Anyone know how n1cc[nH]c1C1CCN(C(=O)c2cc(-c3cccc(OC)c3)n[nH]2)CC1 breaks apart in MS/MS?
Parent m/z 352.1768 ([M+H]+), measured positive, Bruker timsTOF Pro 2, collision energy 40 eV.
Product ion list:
201.067 100 C11H9N2O2+
152.119 47 C8H14N3+
150.103 7 C8H12N3+
145.065 7
135.092 6 C8H11N2+
146.062 4
